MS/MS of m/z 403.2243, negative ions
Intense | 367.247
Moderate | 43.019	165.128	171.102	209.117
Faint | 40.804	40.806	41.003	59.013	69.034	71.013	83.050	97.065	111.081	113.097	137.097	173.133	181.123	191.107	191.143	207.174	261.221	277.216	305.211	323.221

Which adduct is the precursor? [M+Cl]-
State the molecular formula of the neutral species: C21H36O5
Looking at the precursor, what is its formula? C21H36ClO5-
Interpreted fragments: 367.247 C21H35O5-; 209.117 C12H17O3-; 171.102 C9H15O3-; 165.128 C11H17O-; 43.019 C2H3O-
Which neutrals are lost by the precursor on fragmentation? ClH (hydrogen chloride) to 367.247
Identify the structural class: Lipids and lipid-like molecules > Fatty Acyls > Eicosanoids
Can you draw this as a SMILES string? CCCCCC(C)(O)C=CC1C(O)CC(O)C1CC=CCCCC(=O)O
Chemical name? Carboprost
Instrument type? Orbitrap ID-X, MSn scans merged into one pseudo-MS2
Collision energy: merged NCE 15/20/40/60
